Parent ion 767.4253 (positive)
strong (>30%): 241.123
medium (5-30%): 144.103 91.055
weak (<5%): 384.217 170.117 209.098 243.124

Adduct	[2M+H]+
Formula	C23H29NO4
Precursor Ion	C46H59N2O8+
Smiles	COc1cc(C(C)NC(=O)CC2CCCCO2)ccc1OCc1ccccc1
Instrument	Bruker timsTOF Pro 2
Collision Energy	40 eV
Ccs	279.4
